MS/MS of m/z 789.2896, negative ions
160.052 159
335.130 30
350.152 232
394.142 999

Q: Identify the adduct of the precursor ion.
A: [2M-H]-
Q: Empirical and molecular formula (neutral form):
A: C21H21N3O5
Q: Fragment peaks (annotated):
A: 394.142 C21H20N3O5-; 350.152 C20H20N3O3-; 160.052 C8H6N3O-
Q: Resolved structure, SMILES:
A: COc1cc2c(cc1OC)C(CC(=O)O)N(C(=O)c1cccc3cn[nH]c13)CC2
Q: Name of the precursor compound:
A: 2-[2-(1H-indazole-7-carbonyl)-6,7-dimethoxy-1,2,3,4-tetrahydroisoquinolin-1-yl]acetic acid
Q: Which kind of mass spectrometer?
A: Bruker timsTOF Pro 2
Q: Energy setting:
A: stepped 20/40/60 eV
Q: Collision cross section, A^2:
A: 272.3
